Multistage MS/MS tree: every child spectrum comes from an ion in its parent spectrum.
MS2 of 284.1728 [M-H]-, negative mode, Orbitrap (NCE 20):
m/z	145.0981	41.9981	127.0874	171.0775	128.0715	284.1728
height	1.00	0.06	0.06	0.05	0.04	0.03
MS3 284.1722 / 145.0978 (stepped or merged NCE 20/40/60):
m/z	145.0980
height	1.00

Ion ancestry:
C12H22N5O3-, minus C6H9N3O gives C6H13N2O2-
MolecularFormula: C12H23N5O3
What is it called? DiZPK
Structure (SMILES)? CC1(CCCNC(=O)NCCCCC(N)C(=O)O)N=N1
